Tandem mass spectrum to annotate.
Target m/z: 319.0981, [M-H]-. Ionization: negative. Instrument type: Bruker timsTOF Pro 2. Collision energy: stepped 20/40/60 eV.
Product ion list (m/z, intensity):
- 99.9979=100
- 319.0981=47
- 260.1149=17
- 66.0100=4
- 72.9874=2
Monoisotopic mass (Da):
320.1055
Peak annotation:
99.9979 C2H2N3S-
m/z 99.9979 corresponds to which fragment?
C2H2N3S-
Assigned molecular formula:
C13H16N6O2S
Elucidated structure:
O=C(NCc1cccnc1N1CCOCC1)Nc1nncs1
